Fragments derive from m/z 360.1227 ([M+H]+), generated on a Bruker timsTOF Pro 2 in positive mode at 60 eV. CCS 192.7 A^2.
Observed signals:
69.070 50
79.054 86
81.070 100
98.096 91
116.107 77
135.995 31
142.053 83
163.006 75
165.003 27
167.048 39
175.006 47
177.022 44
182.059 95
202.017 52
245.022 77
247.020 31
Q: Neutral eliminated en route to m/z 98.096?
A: C11H7ClN4O2
Q: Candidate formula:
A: C17H18ClN5O2
Q: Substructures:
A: alcohol, nitrile, urea, benzene ring, pyrrolidine, pyrazole, aryl chloride
Q: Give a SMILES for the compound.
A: CC1CN(C(=O)Nc2ccn(-c3ccc(C#N)cc3Cl)n2)CC1CO
